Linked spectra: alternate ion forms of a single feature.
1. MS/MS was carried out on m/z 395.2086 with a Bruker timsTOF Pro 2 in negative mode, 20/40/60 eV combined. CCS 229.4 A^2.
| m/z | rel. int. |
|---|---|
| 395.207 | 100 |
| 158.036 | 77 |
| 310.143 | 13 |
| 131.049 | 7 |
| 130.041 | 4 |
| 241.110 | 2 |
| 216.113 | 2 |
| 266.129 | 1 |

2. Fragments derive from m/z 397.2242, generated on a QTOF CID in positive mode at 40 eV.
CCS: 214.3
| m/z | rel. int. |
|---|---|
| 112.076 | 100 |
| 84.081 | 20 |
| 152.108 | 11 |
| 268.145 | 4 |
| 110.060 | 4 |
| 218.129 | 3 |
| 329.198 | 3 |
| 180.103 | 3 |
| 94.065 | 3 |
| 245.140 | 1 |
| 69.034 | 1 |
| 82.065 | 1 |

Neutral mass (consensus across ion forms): 396.2159 from 395.2086 as [M-H]-; 396.2169 from 397.2242 as [M+H]+
- Determine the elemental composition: C22H28N4O3
- Which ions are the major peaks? from the [M-H]- precursor, 158.036 C8H4N3O-; 131.049 C9H7O-; 130.041 C7H4N3-
- Structure, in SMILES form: CC(C)(C)c1nc(-c2ccc(NC(=O)C3CCN(C(=O)C4CC4)CC3)cc2)no1
- Name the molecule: N-[4-(5-tert-butyl-1,2,4-oxadiazol-3-yl)phenyl]-1-cyclopropanecarbonylpiperidine-4-carboxamide
